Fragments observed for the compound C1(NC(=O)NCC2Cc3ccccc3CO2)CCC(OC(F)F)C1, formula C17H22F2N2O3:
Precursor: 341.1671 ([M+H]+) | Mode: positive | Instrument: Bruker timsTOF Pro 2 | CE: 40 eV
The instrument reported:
Abundant: 105.0704, 117.0703, 129.0702, 146.0968, 164.1079
Less abundant: 84.0816, 119.0860, 147.0808
